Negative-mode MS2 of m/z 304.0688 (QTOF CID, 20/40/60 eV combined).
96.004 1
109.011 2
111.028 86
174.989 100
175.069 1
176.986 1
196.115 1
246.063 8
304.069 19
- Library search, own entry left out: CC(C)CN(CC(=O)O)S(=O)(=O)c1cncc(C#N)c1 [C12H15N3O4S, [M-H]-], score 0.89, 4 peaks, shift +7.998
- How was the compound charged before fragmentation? [M-H]-
- Assigned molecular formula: C12H19NO4S2
- Fragment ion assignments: 246.063 C10H16NO2S2-; 174.989 C6H7O2S2-; 111.028 C6H7S-
- Substructure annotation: carboxylic acid; sulfonamide; thiophene
- Identify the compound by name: 2-[N-(2-methylpropyl)-2,5-dimethylthiophene-3-sulfonamido]acetic acid
- Identify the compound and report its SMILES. Cc1cc(S(=O)(=O)N(CC(=O)O)CC(C)C)c(C)s1
